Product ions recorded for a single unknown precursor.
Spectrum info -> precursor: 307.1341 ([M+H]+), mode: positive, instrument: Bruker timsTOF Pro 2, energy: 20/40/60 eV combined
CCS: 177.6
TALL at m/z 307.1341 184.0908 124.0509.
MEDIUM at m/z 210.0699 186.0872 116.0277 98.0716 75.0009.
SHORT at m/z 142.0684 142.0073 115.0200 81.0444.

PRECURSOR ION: C13H19N6OS+
FRAGMENTS: 210.0699 C9H12N3OS+, 184.0908 C8H14N3S+, 124.0509 C5H6N3O+
FORMULA: C13H18N6OS
RDBE: 8
GROUPS: urea, pyrazole
NAME: 1-[5-(cyclopentylmethyl)-1,3,4-thiadiazol-2-yl]-3-(1-methyl-1H-pyrazol-4-yl)urea
SMILES: Cn1cc(NC(=O)Nc2nnc(CC3CCCC3)s2)cn1
